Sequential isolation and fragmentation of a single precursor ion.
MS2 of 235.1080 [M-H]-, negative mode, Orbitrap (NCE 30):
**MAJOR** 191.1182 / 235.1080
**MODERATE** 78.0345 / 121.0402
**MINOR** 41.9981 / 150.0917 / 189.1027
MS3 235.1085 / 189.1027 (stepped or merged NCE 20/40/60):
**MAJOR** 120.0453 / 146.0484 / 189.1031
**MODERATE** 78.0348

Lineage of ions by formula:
C12H15N2O3-, minus CH2O2 gives C11H13N2O-
Best-fit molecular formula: C12H16N2O3. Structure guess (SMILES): CC(C)C(C)(NC(=O)c1cccnc1)C(=O)O.
